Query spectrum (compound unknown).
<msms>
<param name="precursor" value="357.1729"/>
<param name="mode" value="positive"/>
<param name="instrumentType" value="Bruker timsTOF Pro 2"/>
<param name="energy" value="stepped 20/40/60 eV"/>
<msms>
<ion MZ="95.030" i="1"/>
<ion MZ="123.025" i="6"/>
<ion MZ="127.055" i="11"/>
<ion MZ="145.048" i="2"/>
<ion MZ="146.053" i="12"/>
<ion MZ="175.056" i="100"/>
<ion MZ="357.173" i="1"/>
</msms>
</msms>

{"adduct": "[M+H]+", "formula": "C19H21FN4O2", "smiles": "c1(CN2CC(OC)C(c3cn(C)nn3)C2)ccc(-c2ccccc2F)o1"}
